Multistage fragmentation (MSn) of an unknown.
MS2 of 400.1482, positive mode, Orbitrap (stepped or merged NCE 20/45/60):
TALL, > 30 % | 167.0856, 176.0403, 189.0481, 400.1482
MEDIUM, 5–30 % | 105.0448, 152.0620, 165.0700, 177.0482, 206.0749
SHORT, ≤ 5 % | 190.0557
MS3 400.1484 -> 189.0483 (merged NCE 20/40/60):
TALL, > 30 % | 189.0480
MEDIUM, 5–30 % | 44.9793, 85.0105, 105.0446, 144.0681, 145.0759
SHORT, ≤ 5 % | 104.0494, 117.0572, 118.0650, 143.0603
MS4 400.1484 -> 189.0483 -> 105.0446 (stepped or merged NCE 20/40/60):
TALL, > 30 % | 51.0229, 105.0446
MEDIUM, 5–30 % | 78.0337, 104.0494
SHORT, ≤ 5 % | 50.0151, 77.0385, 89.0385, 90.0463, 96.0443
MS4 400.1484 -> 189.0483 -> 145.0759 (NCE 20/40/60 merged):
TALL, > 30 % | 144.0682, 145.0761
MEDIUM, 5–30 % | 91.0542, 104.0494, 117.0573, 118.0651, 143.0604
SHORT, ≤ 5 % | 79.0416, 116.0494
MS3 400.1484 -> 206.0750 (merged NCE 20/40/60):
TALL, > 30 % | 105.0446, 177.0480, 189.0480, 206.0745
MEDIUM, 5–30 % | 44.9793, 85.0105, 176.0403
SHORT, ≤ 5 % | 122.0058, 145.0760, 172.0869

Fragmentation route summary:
C24H22N3OS+ -(C14H13NO)-> C10H9N2S+ -(CS)-> C9H9N2+
C24H22N3OS+ -(C14H10O)-> C10H12N3S+
Q: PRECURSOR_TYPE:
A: [M+H]+
Q: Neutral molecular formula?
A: C24H21N3OS
Q: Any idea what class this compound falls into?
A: Benzenoids > Benzene and substituted derivatives > Diphenylmethanes
Q: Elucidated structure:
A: O=C(NCCc1csc(-c2ccncc2)n1)C(c1ccccc1)c1ccccc1
